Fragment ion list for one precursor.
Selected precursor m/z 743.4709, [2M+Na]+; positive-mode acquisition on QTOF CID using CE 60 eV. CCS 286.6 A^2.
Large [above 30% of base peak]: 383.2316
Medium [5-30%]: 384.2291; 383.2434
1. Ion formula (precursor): C42H64N4NaO6+
2. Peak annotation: 383.2316 C21H32N2NaO3+
3. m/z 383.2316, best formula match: C21H32N2NaO3+
4. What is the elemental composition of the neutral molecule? C21H32N2O3
5. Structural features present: amide, tertiary amine, benzene ring, morpholine
6. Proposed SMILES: CC(C)CC(NC(=O)CN1CCOC2(CCOCC2)C1)c1ccccc1
